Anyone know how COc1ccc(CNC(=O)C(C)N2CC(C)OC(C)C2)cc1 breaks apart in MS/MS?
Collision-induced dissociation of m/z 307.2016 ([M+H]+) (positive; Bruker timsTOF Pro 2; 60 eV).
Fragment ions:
# 30-100%
121.065 [C8H9O+] 142.123 [C8H16NO+]
# 5-30%
77.039 [C6H5+] 84.081 [C5H10N+] 91.054 [C7H7+] 78.046 [C6H6+] 124.113 [C8H14N+] 96.081 [C6H10N+] 70.065 [C4H8N+] 98.097 [C6H12N+]
# 0-5%
106.042 [C7H6O+] 100.076 [C5H10NO+] 114.092 [C6H12NO+] 94.065 [C6H8N+]
CCS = 180.5
